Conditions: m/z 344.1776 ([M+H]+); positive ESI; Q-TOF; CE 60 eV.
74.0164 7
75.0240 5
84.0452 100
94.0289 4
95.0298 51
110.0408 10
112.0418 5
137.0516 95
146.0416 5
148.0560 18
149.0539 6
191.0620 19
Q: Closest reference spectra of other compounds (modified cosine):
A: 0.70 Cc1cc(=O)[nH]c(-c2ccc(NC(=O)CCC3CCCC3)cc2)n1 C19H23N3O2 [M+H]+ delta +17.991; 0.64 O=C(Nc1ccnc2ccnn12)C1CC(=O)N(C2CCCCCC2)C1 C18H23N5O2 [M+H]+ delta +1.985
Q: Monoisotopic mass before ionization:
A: 343.1696
Q: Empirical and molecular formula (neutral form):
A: C19H22FN3O2
Q: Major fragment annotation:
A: 191.0620 C10H8FN2O+; 137.0516 C7H6FN2+; 95.0298 C6H4F+; 94.0289 C5H4NO+; 84.0452 C4H6NO+
Q: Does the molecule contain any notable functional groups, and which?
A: lactam; benzene ring; aryl fluoride
Q: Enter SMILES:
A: O=C1CC(c2nc(-c3ccc(F)cc3)no2)CN1C1CCCCCC1
